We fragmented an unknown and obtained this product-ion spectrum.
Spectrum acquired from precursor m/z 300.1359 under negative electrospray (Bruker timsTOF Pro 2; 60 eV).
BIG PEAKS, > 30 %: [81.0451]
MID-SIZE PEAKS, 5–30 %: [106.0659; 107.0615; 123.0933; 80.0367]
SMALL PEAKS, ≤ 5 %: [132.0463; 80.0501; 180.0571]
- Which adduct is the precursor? [M-H]-
- Based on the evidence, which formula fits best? C16H19N3O3
- Structure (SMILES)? Cc1c(C(=O)Nc2ccccc2CC(=O)O)cnn1C(C)C
- Give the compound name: 2-{2-[5-methyl-1-(propan-2-yl)-1H-pyrazole-4-amido]phenyl}acetic acid
